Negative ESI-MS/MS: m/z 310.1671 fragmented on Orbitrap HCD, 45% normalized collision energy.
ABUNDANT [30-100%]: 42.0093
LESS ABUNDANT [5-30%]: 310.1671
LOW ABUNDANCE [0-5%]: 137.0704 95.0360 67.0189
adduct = [M-H]-
formula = C17H21N5O
fragments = 137.0704 C5H7N5-; 95.0360 C3H3N4-
